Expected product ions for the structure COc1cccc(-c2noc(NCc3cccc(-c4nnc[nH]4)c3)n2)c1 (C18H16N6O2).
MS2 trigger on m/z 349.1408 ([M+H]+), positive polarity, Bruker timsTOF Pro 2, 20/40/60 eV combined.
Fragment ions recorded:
BIG PEAKS [above 30% of base peak]: 201.078 149.072 [C8H9N2O+] 158.072 [C9H8N3+]
MID-SIZE PEAKS [5-30%]: 77.039 [C6H5+] 107.050 [C7H7O+] 92.026 103.055 130.066 131.062 [C8H7N2+] 104.050 [C7H6N+]
SMALL PEAKS [below 5%]: 349.141 [C18H17N6O2+] 116.050 79.055 [C6H7+] 157.065 134.048
Ion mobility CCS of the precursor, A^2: 179.8
